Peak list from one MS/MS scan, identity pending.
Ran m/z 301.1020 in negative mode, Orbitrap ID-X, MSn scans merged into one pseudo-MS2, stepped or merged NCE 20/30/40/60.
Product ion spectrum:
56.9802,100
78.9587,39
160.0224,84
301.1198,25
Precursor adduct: [M-H]-
What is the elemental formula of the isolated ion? C16H17N2O2S-
Formula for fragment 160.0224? C9H6NS-
Give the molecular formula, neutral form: C16H18N2O2S
Equivalents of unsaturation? 9
Suggested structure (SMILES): CC1(NC(=O)c2cnc(-c3ccccc3)s2)CCOCC1
